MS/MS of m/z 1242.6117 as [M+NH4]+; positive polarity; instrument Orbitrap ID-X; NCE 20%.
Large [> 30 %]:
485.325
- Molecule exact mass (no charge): 1224.5775
- What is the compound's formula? C57H92O28
- Class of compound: Prenol lipids / Terpene glycosides
- Biosynthetic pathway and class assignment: Terpenoids / Triterpenoids
- SMILES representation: OC1C(OC2C(O)CC3(C)C(C(O)CC4(C)C3CC=C3C5CC(C)(C)CCC5(C(=O)OC5OCC(O)C(O)C5OC5OC(C)C(OC6OCC(O)C(OC7OCC(O)(CO)C7O)C6O)C(O)C5O)C(O)CC34C)C2(C)CO)OC(CO)C(O)C1O
- Name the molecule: Butyroside B
- Organism(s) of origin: Diploknema butyracea
